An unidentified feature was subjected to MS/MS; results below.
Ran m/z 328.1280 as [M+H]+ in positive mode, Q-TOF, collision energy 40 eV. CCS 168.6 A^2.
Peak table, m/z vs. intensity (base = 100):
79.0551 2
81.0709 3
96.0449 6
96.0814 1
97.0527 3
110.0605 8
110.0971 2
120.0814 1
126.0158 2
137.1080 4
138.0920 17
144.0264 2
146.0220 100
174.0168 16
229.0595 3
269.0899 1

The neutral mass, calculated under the [M+H]+ assumption, is 328.1280 - 1.0073 = 327.1207 Da.
Mass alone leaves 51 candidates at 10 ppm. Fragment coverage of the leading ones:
C12H17F4N3O3 +0.4 ppm, 100%
C11H18N7O3P -0.5 ppm, 100%
C15H16F3N3O2 +3.9 ppm, 100%
C13H13N9O2 +4.6 ppm, 100%
Fragments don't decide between C15H16F3N3O2 and C13H13N9O2 here. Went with C15H16F3N3O2 (+3.9 ppm, RDBE 8).
The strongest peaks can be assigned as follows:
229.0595 C10H8F3N2O+, loss of C5H9NO
174.0168 C7H3F3NO+, loss of C8H14N2O
146.0220 C6H3F3N+, loss of C9H14N2O2
110.0605 C6H8NO+, loss of C9H9F3N2O
96.0449 C5H6NO+, loss of C10H11F3N2O
Compound: (4aR,7aS)-6-methyl-1-[3-(trifluoromethyl)pyridine-2-carbonyl]-octahydro-1H-pyrrolo[3,4-b]pyridin-5-one. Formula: C15H16F3N3O2. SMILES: C1(=O)C2CCCN(C(=O)c3ncccc3C(F)(F)F)C2CN1C.
